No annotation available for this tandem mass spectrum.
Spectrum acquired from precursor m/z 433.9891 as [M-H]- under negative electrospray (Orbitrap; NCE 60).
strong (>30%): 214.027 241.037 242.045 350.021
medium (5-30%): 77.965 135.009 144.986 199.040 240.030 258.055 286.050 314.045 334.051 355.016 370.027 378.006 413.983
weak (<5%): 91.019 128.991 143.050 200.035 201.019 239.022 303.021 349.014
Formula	C19H11ClFNO6S
Name	PGAM1-IN-1
Smiles	O=c1c2c(O)cccc2oc2cc(NS(=O)(=O)c3cccc(Cl)c3F)cc(O)c12
